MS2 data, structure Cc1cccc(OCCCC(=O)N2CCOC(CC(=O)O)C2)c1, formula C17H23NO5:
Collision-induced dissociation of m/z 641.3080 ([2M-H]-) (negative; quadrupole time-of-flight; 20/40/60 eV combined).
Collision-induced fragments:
INTENSE (above 30% of base peak) at m/z 320.152.
MODERATE (5-30%) at m/z 107.050.
FAINT (below 5%) at m/z 144.067	193.087.
CCS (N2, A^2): 249.2
